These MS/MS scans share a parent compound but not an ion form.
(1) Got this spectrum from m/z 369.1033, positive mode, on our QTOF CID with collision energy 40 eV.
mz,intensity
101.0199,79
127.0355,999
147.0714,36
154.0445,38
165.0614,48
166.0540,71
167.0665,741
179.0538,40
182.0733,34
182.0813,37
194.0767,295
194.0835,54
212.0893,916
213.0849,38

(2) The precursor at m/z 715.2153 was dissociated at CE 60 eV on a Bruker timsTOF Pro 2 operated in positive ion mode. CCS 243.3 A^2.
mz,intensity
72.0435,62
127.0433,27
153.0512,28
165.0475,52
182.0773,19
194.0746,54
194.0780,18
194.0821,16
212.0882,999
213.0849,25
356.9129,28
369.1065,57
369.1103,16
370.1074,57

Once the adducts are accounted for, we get 346.1141 from 369.1033 as [M+Na]+; 346.1130 from 715.2153 as [2M+Na]+.
{"formula": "C18H16F2N2O3", "fragments": "from the [M+Na]+ precursor, 212.0893 C11H12F2NO+, 194.0767 C11H10F2N+, 182.0733 C8H11F2NNa+, 167.0665 C10H9F2+, 127.0355 C7H5F2+", "smiles": "OC1CC(c2cc(F)ccc2F)N(Cc2cc(-c3ccco3)on2)C1"}
